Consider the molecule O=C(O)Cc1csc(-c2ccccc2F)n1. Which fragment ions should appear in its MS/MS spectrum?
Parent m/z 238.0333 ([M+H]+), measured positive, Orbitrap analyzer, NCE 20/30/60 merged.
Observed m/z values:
high (> 30 %): 192.0276 / 70.9947
mid (5–30 %): 44.9792 / 238.0332 / 122.0398
